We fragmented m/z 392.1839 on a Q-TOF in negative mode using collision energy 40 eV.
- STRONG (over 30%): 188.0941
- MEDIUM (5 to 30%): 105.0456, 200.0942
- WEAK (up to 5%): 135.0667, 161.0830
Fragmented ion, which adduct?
[M-H]-
Write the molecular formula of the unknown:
C20H23N7O2
Write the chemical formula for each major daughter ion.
200.0942 C10H10N5-; 188.0941 C9H10N5-; 135.0667 C6H7N4-; 105.0456 C6H5N2-
Proposed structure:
CCc1nnc(C2CN(C(=O)c3ccc(C(=O)N(C)C)cc3)Cc3c[nH]nc32)[nH]1
